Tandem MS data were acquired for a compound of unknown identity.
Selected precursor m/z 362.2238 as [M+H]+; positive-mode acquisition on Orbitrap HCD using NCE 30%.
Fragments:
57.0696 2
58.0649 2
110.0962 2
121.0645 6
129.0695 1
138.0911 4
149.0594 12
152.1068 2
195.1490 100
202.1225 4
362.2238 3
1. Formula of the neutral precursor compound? C20H28FN3O2
2. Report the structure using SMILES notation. CC(C(=O)N(C)Cc1cccc(F)c1)N1CCC(N2CCCC2=O)CC1
